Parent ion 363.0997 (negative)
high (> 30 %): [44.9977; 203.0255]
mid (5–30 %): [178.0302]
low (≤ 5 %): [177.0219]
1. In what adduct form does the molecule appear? [M+HCOO]-
2. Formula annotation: C16H15FN2O4
3. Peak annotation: 44.9977 CHO2-
4. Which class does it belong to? Organoheterocyclic compounds > Quinolines and derivatives > Quinoline carboxylic acids
5. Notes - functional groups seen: carboxylic acid, primary amine, benzene ring, pyridine, aryl fluoride
6. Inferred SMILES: CC1COc2c(C3(N)CC3)c(F)cc3c(=O)c(C(=O)O)cn1c23
7. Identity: Pazufloxacin
8. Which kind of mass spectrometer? Orbitrap ID-X
9. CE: NCE 60
